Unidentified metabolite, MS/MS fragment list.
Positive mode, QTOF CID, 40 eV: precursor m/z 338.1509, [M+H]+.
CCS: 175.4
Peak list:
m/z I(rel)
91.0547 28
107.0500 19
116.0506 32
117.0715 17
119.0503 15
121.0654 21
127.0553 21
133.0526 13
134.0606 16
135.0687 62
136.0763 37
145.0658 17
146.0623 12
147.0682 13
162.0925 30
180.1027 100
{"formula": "C19H19N3O3", "name": "N-[(3-cyanophenyl)methyl]-2-(3-hydroxyphenyl)morpholine-4-carboxamide", "smiles": "N#Cc1cccc(CNC(=O)N2CCOC(c3cccc(O)c3)C2)c1"}
